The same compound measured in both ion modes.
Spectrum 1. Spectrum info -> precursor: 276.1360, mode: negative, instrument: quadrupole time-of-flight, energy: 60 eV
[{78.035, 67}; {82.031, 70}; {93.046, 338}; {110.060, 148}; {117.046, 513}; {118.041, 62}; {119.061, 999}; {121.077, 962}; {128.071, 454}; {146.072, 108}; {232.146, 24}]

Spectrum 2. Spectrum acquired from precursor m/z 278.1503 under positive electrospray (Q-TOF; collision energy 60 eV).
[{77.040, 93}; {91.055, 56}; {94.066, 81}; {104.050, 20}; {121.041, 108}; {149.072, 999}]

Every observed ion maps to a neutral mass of 277.1433 from 276.1360 as [M-H]-; 277.1430 from 278.1503 as [M+H]+.
Q: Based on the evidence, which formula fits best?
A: C14H19N3O3
Q: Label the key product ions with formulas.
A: from the [M+H]+ precursor, 149.072 C8H9N2O+; 121.041 C6H5N2O+; 94.066 C6H8N+; 77.040 C6H5+
Q: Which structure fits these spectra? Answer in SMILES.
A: O=C(NC1CCC(C(=O)O)C1)c1n[nH]c2c1CCCC2
